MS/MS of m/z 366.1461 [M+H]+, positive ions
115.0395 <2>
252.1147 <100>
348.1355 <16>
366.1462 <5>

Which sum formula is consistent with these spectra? C20H19N3O4
Identify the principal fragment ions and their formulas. 348.1355 C20H18N3O3+, 252.1147 C15H14N3O+
Substructure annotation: carboxylic acid, amide, benzene ring
Which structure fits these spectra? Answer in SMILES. Cc1ccc(-c2nc3ccccc3nc2O)c(NC(=O)CCCC(=O)O)c1
Instrument: Bruker timsTOF Pro 2
CE: 20 eV
Collision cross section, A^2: 186.2
